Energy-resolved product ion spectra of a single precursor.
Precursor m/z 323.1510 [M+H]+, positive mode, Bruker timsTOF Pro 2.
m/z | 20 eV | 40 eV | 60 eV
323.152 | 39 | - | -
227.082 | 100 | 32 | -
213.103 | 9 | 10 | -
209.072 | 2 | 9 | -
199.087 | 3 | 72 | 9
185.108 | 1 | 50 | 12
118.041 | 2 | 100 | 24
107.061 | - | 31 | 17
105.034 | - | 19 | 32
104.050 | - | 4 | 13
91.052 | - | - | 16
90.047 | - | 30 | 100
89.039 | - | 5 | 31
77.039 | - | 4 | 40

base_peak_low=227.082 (C13H11N2O2+); base_peak_high=90.047 (C7H6+)
Which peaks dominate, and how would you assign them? 227.082 C13H11N2O2+; 213.103 C13H13N2O+; 199.087 C12H11N2O+; 185.108 C12H13N2+; 107.061 C6H7N2+; 105.034 C7H5O+; 104.050 C7H6N+; 90.047 C7H6+
Assigned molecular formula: C18H18N4O2
Best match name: 4-[(3,5-dimethyl-1H-pyrazol-1-yl)methyl]-N-(3-hydroxypyridin-2-yl)benzamide
Give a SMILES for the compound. c1cc(C(=O)Nc2ncccc2O)ccc1Cn1nc(C)cc1C
